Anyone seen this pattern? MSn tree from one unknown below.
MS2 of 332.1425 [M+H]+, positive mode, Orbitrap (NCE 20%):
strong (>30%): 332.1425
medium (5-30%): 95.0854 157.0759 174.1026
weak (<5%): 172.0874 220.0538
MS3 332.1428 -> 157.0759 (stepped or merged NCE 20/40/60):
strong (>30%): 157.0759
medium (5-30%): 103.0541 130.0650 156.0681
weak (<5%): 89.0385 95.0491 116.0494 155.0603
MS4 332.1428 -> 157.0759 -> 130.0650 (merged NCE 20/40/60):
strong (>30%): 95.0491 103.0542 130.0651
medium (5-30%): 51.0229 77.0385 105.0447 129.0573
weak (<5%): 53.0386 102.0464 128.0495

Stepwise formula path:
C17H22N3O2S+ -(C7H13NO2S)-> C10H9N2+ -(CHN)-> C9H8N+
formula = C17H21N3O2S
smiles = O=S(=O)(CC1CC2(CC2)C1)NCc1ccccc1-n1ccnc1
